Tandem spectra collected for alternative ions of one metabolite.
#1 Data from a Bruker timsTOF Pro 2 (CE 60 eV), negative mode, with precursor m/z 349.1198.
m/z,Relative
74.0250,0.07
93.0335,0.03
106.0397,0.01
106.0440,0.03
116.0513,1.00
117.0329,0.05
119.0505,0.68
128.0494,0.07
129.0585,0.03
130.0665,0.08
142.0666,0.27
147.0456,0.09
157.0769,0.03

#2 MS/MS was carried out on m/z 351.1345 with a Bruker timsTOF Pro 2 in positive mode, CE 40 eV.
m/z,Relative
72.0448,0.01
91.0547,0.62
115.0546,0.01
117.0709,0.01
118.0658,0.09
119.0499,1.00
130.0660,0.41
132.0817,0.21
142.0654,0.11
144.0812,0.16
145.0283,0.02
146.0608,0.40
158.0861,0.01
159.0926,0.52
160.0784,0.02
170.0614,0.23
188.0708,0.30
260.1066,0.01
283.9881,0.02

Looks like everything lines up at 350.1271 from 349.1198 as [M-H]-; 350.1272 from 351.1345 as [M+H]+ neutral.
1. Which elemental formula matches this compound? C20H18N2O4
2. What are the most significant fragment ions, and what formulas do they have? from the [M+H]+ precursor, 159.0926 C10H11N2+, 146.0608 C9H8NO+, 130.0660 C9H8N+, 119.0499 C8H7O+, 91.0547 C7H7+
3. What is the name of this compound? 2-[(2,3-dihydro-1-benzofuran-3-yl)formamido]-3-(1H-indol-3-yl)propanoic acid
4. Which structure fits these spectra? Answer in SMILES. c1[nH]c2ccccc2c1CC(NC(=O)C1COc2ccccc21)C(=O)O
